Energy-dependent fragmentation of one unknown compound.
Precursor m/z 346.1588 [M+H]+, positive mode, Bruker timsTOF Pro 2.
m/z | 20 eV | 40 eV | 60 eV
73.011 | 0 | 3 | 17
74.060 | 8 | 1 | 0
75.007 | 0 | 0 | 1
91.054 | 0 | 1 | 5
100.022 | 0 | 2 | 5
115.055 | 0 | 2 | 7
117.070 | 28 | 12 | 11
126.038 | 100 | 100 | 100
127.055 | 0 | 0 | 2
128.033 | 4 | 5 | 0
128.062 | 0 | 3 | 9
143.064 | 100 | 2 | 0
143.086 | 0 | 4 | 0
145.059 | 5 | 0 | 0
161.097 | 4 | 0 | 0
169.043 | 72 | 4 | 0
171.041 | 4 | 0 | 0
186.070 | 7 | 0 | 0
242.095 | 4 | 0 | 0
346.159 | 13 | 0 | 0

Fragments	169.043 C7H9N2OS+; 143.064 C6H11N2S+; 126.038 C6H8NS+; 117.070 C9H9+
Formula	C18H23N3O2S
Smiles	Cc1csc(C(C)NC(=O)NC2CCOC(c3ccccc3)C2)n1
